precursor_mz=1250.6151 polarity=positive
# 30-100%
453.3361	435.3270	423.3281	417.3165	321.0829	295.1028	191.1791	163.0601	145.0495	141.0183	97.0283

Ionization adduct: [M+NH4]+. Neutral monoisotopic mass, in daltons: 1232.5826. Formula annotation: C59H92O27. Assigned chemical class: Lipids and lipid-like molecules > Prenol lipids > Terpene glycosides. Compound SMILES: C1(C)(C)CC2C3=CCC4C5(C)CCC(OC6OC(C(=O)O)C(O)C(OC7OCC(O)C(OC8OCC(O)C(O)C8O)C7O)C6OC6OC(CO)C(O)C(O)C6O)C(C)(C)C5CCC4(C)C3(C)C(O)C(O)C2(CO)C(OC(C)=O)C1OC(=O)C(C)=CC. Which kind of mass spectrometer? Orbitrap ID-X. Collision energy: NCE 20.
